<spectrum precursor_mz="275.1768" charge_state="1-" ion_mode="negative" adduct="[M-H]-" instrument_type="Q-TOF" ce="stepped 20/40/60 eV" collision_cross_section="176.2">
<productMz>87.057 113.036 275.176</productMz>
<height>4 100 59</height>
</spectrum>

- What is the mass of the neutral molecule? 276.1838
- Formula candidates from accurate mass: C16H24N2O2 (+1.1 ppm), C9H24N8S (-1.4 ppm), C11H25ClN6 (+4.2 ppm), C15H29ClO2 (-5.5 ppm); 8 CHNOPSFCl formulas within 10 ppm
- What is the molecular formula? C16H24N2O2
- Top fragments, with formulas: 113.036 C4H5N2O2-, 87.057 C3H7N2O-
- How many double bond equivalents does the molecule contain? 6
- Best-matching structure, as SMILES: CC(C)Cc1ccc(C(C)C(=O)NC(C)C(N)=O)cc1
